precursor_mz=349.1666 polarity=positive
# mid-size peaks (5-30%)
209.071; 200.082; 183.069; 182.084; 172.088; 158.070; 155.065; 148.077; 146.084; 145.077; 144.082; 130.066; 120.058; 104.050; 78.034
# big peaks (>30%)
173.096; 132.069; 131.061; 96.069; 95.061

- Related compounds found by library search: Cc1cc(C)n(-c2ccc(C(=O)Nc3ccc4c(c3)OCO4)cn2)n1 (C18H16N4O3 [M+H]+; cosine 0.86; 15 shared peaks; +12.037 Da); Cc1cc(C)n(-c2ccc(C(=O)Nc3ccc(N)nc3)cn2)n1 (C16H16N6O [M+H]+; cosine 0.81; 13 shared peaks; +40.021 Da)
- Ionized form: [M+H]+
- If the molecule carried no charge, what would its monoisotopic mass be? 348.1586
- Formula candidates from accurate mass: C20H20N4O2 (+2.0 ppm), C10H27ClFN6O2P (-3.6 ppm), C11H27F2N4O2PS (+9.4 ppm); 63 CHNOPSFCl formulas within 10 ppm
- Deduce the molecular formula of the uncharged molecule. C20H20N4O2
- Groups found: amide; benzene ring; pyridine; pyrazole
- Identify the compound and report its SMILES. N(C)(C(=O)c1ccc(-n2nc(C)cc2C)nc1)c1ccc2c(c1)CCO2
- MS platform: Bruker timsTOF Pro 2
- Which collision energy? 60 eV
- CCS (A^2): 187.4
